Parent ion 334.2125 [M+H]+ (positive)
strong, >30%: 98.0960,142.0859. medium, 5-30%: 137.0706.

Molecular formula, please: C18H27N3O3. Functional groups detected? carbamate; piperidine. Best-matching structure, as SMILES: n1nc(OCC2CCN(C(=O)OC(C)(C)C)CC2)cc2c1CCC2. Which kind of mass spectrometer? Orbitrap ID-X. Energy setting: NCE 20%.
